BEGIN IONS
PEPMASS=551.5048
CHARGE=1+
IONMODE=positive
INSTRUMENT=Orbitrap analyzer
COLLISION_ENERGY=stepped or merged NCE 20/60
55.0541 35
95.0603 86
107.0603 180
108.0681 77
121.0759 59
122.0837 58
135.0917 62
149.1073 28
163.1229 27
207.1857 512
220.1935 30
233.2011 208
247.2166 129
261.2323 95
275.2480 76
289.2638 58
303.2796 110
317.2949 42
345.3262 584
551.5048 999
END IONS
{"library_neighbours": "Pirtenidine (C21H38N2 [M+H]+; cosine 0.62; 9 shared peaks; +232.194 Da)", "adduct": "[M+H]+", "neutral_mass": "550.4974", "formula": "C36H62N4", "fragments": "345.3262 C23H41N2+; 247.2166 C16H27N2+; 233.2011 C15H25N2+; 207.1857 C13H23N2+; 107.0603 C6H7N2+", "groups": "pyridine; long alkyl chain", "name": "Octenidine", "smiles": "C(CC)CCCCCN=c1ccn(CCCCCCCCCCn2ccc(=NCCCCCCCC)cc2)cc1"}
